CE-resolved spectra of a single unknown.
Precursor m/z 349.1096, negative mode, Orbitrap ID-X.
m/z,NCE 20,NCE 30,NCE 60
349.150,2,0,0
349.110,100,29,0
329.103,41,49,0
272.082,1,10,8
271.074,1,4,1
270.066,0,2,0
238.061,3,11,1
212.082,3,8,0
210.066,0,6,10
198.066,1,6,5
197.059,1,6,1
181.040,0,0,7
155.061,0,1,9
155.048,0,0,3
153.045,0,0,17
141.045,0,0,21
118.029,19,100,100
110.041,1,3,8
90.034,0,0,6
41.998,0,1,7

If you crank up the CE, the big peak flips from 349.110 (C19H14FN4O2-) to 118.029 (C7H4NO-).
ADDUCT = [M-H]-
FRAGMENTS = 329.103 C19H13N4O2-, 238.061 C13H8N3O2-, 153.045 C10H5N2-, 141.045 C9H5N2-, 118.029 C7H4NO-
FORMULA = C19H15FN4O2
SMILES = Cc1nnc(-c2ccc3ccn(CC(=O)Nc4ccccc4F)c3c2)o1
